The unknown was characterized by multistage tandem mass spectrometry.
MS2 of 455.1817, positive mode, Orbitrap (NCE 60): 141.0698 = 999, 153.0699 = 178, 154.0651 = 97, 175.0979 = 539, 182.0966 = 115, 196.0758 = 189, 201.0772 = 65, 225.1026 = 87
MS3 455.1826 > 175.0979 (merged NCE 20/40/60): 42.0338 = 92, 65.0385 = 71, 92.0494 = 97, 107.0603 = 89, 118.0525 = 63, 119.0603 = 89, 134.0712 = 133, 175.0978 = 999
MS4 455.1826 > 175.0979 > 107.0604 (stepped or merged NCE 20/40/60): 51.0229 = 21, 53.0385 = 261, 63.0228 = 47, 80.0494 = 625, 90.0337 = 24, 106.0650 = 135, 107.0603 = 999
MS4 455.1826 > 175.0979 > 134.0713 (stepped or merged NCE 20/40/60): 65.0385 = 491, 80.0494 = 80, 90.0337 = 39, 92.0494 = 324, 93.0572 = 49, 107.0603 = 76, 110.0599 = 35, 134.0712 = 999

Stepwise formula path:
C25H23N6O3+ -(C16H12N2O3)-> C9H11N4+ -(C2H3N)-> C7H8N3+
- Determine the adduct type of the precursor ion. [M+H]+
- What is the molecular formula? C25H22N6O3
- Assigned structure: Cc1nc(-c2ccc(NC(=O)CN3C(=O)NC(C)(c4ccc5ccccc5c4)C3=O)cc2)n[nH]1
